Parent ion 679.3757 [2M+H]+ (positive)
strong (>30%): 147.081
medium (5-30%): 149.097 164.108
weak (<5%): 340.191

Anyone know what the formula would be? C21H25NO3
Deduced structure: CCCOc1cccc(CC(=O)NCCc2ccc3c(c2)CCO3)c1
Which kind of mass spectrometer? Bruker timsTOF Pro 2
Collision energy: 60 eV
CCS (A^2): 263.1
